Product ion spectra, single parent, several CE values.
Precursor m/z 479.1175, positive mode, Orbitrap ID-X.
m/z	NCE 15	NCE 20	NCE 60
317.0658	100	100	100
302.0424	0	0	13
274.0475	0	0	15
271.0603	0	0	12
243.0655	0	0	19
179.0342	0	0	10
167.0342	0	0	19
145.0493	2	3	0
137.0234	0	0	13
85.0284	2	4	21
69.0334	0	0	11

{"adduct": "[M+H]+", "formula": "C22H22O12", "class": "Phenylpropanoids and polyketides > Flavonoids > Flavonoid glycosides", "np_class": "Shikimates and Phenylpropanoids > Flavonoids > Flavonols", "smiles": "COc1cc(O)c2c(=O)c(OC3OC(CO)C(O)C(O)C3O)c(-c3ccc(O)c(O)c3)oc2c1", "name": "Rhamnetin 3-O-"}
